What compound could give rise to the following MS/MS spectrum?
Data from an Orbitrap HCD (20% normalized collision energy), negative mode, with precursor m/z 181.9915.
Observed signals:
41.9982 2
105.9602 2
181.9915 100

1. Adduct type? [M-H]-
2. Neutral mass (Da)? 182.9990
3. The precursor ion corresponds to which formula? C7H4NO3S-
4. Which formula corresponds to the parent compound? C7H5NO3S
5. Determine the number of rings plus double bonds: 6
6. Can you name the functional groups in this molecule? lactam, sulfonamide, benzene ring
7. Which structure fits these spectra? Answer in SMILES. O=C1NS(=O)(=O)c2ccccc21
8. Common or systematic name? saccharin
